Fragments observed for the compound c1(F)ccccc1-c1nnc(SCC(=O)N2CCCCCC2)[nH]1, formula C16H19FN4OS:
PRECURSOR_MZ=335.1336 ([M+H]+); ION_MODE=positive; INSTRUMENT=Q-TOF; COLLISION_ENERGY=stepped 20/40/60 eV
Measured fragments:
peaks <- data.frame(mz_array = c(100.1132, 121.0336, 122.0410, 164.0632, 179.0083, 208.0348, 236.0297, 335.1340),
  intensity_array = c(40, 8, 25, 10, 8, 100, 50, 91),
  ann = c("C6H14N+", NA, NA, "C8H7FN3+", "C8H4FN2S+", "C9H7FN3S+", "C10H7FN3OS+", "C16H20FN4OS+"))
